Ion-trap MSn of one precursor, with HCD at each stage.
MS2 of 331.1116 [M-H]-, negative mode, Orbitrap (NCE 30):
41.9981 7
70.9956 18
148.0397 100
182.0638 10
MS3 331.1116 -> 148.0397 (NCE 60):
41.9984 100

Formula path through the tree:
C17H19N2O3S- -(C9H13NOS)-> C8H6NO2-
FORMULA: C17H20N2O3S
SMILES: Cc1nc(C2CCCOC2)sc1C(=O)NCc1cccc(O)c1
NAME: N-[(3-hydroxyphenyl)methyl]-4-methyl-2-(oxan-3-yl)-1,3-thiazole-5-carboxamide
